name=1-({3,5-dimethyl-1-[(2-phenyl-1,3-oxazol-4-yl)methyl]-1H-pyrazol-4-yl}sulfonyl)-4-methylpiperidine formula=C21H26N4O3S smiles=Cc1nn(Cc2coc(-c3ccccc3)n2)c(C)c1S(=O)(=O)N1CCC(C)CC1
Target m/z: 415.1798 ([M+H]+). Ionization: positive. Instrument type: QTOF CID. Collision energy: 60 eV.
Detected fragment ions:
# +++ > 30 %
103.055
# ++ 5–30 %
130.066 [C9H8N+],77.039 [C6H5+]
